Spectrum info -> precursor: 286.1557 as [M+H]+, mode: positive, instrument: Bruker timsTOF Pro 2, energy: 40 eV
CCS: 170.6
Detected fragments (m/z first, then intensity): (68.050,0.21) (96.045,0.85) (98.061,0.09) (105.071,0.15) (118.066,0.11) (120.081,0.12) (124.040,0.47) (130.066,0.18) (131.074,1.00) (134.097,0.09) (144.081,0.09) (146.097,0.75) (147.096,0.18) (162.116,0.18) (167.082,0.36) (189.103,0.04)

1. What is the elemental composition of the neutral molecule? C16H19N3O2
2. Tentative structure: c12ccccc1N(C)CCN(C(=O)c1oc(C)nc1C)C2
3. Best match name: 4-(2,4-dimethyl-1,3-oxazole-5-carbonyl)-1-methyl-2,3,4,5-tetrahydro-1H-1,4-benzodiazepine
